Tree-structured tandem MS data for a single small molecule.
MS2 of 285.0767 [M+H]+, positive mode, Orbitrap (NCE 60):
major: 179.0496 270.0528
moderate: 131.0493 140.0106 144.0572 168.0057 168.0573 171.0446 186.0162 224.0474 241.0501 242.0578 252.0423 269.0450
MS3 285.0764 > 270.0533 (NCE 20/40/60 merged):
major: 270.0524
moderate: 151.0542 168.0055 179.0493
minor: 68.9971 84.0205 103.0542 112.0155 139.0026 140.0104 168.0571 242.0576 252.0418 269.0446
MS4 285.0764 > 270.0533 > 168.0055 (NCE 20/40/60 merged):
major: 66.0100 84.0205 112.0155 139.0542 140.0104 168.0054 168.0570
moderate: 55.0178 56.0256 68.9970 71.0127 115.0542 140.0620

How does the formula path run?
C16H13O5+ -(CH3)-> C15H10O5+
1. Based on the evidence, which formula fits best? C16H12O5
2. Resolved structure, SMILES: COc1c(O)cc(O)c2c(=O)cc(-c3ccccc3)oc12
3. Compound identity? Wogonin
4. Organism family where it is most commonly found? Lamiaceae
